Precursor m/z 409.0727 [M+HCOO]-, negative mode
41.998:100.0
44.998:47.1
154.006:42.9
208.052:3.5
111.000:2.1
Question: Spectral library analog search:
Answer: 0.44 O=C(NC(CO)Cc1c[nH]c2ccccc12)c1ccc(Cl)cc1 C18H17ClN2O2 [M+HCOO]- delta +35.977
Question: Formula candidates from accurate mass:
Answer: C18H18Cl2N2O2 (-0.1 ppm), C10H17F4N4O2PS (-0.3 ppm), C11H17ClF4N4OS (-0.8 ppm); 71 CHNOPSFCl formulas within 5 ppm
Question: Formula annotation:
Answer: C18H18Cl2N2O2
Question: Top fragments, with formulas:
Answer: 41.998 CNO-
Question: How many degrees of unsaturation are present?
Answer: 10
Question: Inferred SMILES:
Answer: O=C(NCCCCNC(=O)c1cccc(Cl)c1)c1cccc(Cl)c1
Question: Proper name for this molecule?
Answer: 3-chloro-N-[4-[(3-chlorobenzoyl)amino]butyl]benzamide
Question: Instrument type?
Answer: Orbitrap ID-X
Question: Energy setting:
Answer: NCE 60%
